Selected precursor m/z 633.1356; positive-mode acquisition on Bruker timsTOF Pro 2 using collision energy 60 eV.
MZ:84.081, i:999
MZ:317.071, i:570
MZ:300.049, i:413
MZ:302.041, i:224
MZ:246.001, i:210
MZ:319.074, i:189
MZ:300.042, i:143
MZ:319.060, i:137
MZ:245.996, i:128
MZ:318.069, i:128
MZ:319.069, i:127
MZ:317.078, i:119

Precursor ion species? [2M+H]+. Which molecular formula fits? C13H17ClN2O3S. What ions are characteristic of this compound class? 84.081 = tetrahydropyridinium (piperidine type). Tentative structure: c1cc(S(=O)(=O)CC(=O)N2CCCC(N)C2)ccc1Cl.
